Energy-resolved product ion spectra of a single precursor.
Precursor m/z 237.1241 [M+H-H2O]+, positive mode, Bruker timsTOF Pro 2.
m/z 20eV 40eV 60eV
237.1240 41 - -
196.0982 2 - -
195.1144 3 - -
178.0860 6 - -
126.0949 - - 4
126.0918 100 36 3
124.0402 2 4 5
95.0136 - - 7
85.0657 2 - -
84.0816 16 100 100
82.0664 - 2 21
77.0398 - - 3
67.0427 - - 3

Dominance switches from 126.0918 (C7H12NO+) to 84.0816 (C5H10N+) across the collision energy range.
Question: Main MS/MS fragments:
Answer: 126.0918 C7H12NO+, 84.0816 C5H10N+, 82.0664 C5H8N+
Question: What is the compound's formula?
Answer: C12H18N2O4
Question: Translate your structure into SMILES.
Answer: CC(=O)NC1CCCN(C(=O)C2CC2C(=O)O)C1
